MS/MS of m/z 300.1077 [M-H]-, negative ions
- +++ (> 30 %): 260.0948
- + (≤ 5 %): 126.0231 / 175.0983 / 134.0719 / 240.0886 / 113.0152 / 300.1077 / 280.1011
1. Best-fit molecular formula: C12H14F3N5O
2. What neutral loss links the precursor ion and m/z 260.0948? F2H2
3. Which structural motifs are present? amide; pyrazole; trifluoromethyl
4. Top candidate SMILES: Cc1nn(C)c(C)c1-c1cc(C(=O)NCC(F)(F)F)[nH]n1
5. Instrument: Orbitrap ID-X
6. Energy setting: NCE 30
